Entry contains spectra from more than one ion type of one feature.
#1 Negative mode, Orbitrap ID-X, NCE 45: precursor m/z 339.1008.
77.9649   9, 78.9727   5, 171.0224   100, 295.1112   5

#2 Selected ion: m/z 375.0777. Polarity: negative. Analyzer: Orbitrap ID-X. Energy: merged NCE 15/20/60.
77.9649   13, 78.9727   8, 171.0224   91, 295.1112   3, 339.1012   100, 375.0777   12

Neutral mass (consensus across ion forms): 340.1081 from 339.1008 as [M-H]-; 340.1083 from 375.0777 as [M+Cl]-
1. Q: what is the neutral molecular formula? C15H20N2O5S
2. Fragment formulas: from the [M-H]- precursor, 295.1112 C14H19N2O3S-, 78.9727 HNO2S-, 77.9649 NO2S-
3. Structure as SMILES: c1cc(S(N)(=O)=O)ccc1NC(=O)CCC1CC(C)(C)OC1=O
